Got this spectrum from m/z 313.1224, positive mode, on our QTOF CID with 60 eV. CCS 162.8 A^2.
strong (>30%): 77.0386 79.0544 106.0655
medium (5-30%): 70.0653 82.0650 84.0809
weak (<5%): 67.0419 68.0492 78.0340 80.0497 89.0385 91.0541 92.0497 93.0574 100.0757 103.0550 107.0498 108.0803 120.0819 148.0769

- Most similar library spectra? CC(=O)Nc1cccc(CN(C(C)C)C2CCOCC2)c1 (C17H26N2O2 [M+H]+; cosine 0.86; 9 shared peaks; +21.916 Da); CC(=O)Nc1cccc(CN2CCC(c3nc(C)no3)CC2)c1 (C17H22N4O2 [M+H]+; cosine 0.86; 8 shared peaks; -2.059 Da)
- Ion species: [M+H]+
- Top-ranked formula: C14H20N2O4S
- Key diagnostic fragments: 77.0386 = phenyl, 70.0653 = pyrrolinium (proline/pyrrolidine immonium)
- Which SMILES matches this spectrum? CC(=O)Nc1ccc(C)c(S(=O)(=O)N2CCCC2CO)c1
